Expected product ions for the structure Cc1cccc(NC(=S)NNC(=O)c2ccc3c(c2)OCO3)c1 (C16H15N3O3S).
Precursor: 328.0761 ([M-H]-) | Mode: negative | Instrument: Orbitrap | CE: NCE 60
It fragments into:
41.998	79	CNO-
57.009	133	CHN2O-
57.975	37	CNS-
93.034	209	C6H5O-
103.018	20	C7H3O-
120.021	42
121.029	163	C7H5O2-
131.061	999
149.035	42	C7H5N2O2-
150.043	33	C7H6N2O2-
151.050	42	C7H7N2O2-
179.045	466	C8H7N2O3-
189.030	23
